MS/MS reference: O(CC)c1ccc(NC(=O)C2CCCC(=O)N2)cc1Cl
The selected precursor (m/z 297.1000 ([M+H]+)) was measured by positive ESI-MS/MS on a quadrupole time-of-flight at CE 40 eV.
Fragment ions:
Big peaks, > 30 %: 98.060 [C5H8NO+]. Mid-size peaks, 5–30 %: 70.066 [C4H8N+]; 172.053 [C8H11ClNO+]. Small peaks, ≤ 5 %: 144.022 [C6H7ClNO+]; 109.053; 142.006 [C6H5ClNO+].
Collision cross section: 178.0
